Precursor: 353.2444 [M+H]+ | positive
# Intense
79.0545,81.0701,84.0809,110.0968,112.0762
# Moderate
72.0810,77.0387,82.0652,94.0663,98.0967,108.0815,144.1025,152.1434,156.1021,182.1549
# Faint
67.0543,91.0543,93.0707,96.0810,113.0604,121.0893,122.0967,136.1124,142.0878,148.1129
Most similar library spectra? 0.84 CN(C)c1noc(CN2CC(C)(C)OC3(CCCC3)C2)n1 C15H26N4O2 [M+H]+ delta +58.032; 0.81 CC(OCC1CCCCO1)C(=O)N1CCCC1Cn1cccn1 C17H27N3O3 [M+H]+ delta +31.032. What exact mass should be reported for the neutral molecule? 352.2362. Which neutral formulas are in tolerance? C19H32N2O4 (+2.6 ppm), C20H33FN2S (+6.5 ppm), C18H35F2O2P (+8.1 ppm), C17H31F3N2O2 (+9.5 ppm); 25 CHNOPSFCl formulas within 10 ppm. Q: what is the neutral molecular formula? C19H32N2O4. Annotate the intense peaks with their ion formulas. 112.0762 C6H10NO+; 110.0968 C7H12N+; 84.0809 C5H10N+; 81.0701 C6H9+; 79.0545 C6H7+. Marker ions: 84.0809 = tetrahydropyridinium (piperidine type). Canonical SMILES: COC(=O)C1CCN(C(=O)CN2CC(C)(C)OC3(CCCC3)C2)CC1. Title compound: methyl 1-(2-{7,7-dimethyl-6-oxa-9-azaspiro[4.5]decan-9-yl}acetyl)piperidine-4-carboxylate. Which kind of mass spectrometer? Bruker timsTOF Pro 2. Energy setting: 60 eV. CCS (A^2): 187.5.
